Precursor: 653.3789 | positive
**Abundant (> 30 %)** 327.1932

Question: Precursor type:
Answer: [2M+H]+
Question: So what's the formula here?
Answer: C17H22N6O
Question: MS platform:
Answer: Bruker timsTOF Pro 2
Question: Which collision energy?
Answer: 20 eV
Question: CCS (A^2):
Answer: 255.8
